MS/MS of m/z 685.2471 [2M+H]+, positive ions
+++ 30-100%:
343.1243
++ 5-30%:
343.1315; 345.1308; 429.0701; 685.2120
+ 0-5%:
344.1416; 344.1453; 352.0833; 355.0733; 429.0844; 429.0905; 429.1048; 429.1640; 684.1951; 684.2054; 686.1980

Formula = C16H17F3N2O3
Precursor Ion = C32H35F6N4O6+
Instrument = Bruker timsTOF Pro 2
Collision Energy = 20 eV
Ccs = 241.4
